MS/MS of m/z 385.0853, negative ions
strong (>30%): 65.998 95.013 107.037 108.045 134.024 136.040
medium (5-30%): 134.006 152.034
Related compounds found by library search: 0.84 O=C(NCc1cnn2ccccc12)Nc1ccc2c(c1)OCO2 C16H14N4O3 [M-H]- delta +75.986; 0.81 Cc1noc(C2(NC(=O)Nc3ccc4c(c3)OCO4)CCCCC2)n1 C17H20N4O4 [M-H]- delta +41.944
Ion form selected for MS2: [M-H]-
So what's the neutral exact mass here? 386.0936
Deduce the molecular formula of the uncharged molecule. C19H18N2O5S
Rings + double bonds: 12
Canonical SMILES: CSc1ccccc1C(=O)NCC1CN(c2ccc3c(c2)OCO3)C(=O)O1
Instrument: Orbitrap ID-X
Energy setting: 60% (normalized)
